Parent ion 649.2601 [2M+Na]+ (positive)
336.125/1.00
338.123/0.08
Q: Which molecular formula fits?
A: C15H23NO4S
Q: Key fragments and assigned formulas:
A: 336.125 C15H23NNaO4S+
Q: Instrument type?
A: Bruker timsTOF Pro 2
Q: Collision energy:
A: 20 eV
Q: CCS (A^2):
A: 243.2
